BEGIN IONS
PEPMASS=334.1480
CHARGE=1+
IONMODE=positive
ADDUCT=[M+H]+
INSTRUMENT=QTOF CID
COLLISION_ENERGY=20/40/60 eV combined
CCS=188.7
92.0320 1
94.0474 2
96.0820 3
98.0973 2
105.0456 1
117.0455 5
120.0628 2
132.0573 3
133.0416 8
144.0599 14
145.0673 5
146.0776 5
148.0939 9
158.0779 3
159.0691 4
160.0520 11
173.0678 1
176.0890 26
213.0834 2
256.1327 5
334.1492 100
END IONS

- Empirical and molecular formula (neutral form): C16H17F2N5O
- Peak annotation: 256.1327 C14H16N4O+, 148.0939 C7H12F2N+, 133.0416 C7H5N2O+
- Inferred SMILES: FC(F)CN1CCC(c2nc(-c3ccn4cncc4c3)no2)CC1
